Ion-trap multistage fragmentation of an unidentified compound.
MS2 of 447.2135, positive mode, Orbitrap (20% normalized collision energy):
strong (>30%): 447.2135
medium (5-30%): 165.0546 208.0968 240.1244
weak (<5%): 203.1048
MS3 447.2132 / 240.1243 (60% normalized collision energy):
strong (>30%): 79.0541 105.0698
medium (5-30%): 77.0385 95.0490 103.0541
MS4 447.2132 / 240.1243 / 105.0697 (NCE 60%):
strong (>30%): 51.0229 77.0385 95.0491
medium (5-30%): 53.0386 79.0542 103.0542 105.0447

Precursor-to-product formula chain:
C24H27N6O3+, minus C11H13NO3 gives C13H14N5+, minus C5H5N5 gives C8H9+
Which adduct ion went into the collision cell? [M+H]+. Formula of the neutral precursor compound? C24H26N6O3. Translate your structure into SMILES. COc1cc(OC)cc(C(=O)NCCn2ncc3c(NCCc4ccccc4)ncnc32)c1.
